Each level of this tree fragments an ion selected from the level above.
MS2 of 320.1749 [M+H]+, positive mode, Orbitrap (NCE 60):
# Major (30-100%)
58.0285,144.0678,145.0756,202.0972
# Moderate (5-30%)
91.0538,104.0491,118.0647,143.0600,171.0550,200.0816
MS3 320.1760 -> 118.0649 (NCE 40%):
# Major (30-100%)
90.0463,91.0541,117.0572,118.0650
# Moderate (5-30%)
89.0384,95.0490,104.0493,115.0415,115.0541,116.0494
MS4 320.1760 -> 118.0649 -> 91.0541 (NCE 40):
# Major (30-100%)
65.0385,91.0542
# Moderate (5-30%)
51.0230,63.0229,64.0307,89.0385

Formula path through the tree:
C20H22N3O+ -(C12H14N2O)-> C8H8N+ -(CHN)-> C7H7+
Question: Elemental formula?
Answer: C20H21N3O
Question: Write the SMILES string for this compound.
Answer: Cc1ccc(C(C)N(C)C(=O)c2ccc(-n3ccnc3)cc2)cc1
